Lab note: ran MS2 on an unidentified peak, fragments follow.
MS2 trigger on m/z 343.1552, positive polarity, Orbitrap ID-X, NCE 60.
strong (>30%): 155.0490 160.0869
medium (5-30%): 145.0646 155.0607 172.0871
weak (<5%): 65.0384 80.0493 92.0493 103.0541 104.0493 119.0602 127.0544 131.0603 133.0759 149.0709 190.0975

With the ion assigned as [M+H]+, the free molecule has mass 343.1552 - 1.0073 = 342.1479.
28 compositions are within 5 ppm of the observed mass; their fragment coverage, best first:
C21H18N4O -0.4 ppm, 100%
C11H16F2N10O +0.8 ppm, 100%
C18H19FN4O2 -3.7 ppm, 100%
C13H20ClFN8 -1.2 ppm, 90%
Equal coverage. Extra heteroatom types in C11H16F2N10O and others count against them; C21H18N4O stands (-0.4 ppm, RDBE 15).
Can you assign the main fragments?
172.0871 C10H10N3+, loss of C11H9NO
160.0869 C9H10N3+, loss of C12H9NO
155.0607 C10H7N2+, loss of C11H12N2O
155.0490 C11H7O+, loss of C10H12N4
127.0544 C10H7+, loss of C11H12N4O
Cleaved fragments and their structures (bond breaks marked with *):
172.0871 *CCc1c(C*)cnc2cc(C)nn12
155.0490 *C(=O)c1cccc2ccccc12
127.0544 *c1cccc2ccccc12
Everything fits Cc1cc2ncc3c(n2n1)CCN(C(=O)c1cccc2ccccc12)C3, a C21H18N4O molecule.
